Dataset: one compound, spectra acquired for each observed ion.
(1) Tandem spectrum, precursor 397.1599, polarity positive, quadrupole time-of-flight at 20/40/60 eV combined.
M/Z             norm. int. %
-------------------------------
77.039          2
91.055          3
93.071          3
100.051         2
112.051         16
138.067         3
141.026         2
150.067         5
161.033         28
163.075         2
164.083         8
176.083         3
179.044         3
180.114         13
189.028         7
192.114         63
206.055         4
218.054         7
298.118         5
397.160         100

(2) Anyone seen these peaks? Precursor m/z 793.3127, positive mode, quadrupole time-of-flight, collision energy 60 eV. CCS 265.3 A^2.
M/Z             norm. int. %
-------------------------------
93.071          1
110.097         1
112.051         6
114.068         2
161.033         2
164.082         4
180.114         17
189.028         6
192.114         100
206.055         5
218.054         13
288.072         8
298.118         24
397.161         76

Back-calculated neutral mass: 396.1526 from 397.1599 as [M+H]+, 396.1527 from 793.3127 as [2M+H]+.
{"formula": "C17H19F3N6O2", "fragments": "from the [M+H]+ precursor, 298.118 C14H15F3N3O+, 218.054 C8H7F3N3O+, 206.055 C7H7F3N3O+, 189.028 C7H4F3N2O+, 161.033 C6H4F3N2+", "smiles": "Cc1cc(C(F)(F)F)nc(C(=O)N2CCC(C3CC3)C2c2n[nH]c(=O)n2C)n1"}
